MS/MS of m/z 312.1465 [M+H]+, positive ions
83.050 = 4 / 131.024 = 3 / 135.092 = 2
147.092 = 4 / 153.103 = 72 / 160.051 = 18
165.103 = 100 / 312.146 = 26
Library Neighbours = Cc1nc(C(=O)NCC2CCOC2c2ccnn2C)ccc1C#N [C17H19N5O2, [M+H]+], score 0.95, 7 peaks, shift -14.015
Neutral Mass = 311.1382
Candidate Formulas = C16H17N5O2 (+3.2 ppm), C12H25NO6S (-3.3 ppm), C11H17F4N5O (+7.4 ppm), C21H17N3 (-9.7 ppm); 28 CHNOPSFCl formulas within 10 ppm
Formula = C16H17N5O2
Fragments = 165.103 C9H13N2O+; 160.051 C8H6N3O+; 153.103 C8H13N2O+; 147.092 C9H11N2+; 83.050 C5H7O+
Smiles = Cn1nccc1C1OCCC1CNC(=O)c1ccc(C#N)cn1
Instrument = Bruker timsTOF Pro 2
Collision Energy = 20 eV
Ccs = 177.9
